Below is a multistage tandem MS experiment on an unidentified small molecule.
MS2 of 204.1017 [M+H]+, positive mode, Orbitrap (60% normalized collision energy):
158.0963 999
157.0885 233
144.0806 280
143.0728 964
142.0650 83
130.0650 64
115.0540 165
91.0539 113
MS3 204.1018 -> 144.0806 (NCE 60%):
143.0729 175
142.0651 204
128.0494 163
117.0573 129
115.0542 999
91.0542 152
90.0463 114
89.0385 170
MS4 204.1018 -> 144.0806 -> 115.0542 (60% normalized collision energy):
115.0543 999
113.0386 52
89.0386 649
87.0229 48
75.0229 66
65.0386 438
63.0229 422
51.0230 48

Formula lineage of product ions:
C12H14NO2+ -(C2H4O2)-> C10H10N+ -(CH3N)-> C9H7+
formula	C12H13NO2
smiles	Cc1ccc2[nH]c(C)c(CC(=O)O)c2c1
